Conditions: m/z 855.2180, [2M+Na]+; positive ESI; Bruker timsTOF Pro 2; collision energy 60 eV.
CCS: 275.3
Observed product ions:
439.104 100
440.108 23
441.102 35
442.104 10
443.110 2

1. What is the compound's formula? C21H21ClN2O5
